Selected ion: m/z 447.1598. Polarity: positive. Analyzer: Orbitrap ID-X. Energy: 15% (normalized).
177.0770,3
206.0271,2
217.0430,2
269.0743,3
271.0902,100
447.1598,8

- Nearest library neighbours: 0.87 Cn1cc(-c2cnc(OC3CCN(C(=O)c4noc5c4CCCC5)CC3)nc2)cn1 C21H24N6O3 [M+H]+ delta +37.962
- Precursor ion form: [M+H]+
- Monoisotopic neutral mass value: 446.1525
- Which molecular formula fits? C23H22N6O2S
- Formula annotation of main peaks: 271.0902 C15H15N2OS+, 177.0770 C8H9N4O+
- Putative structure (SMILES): Cn1cc(-c2cnc(OC3CCN(C(=O)c4nc(-c5ccccc5)cs4)CC3)nc2)cn1
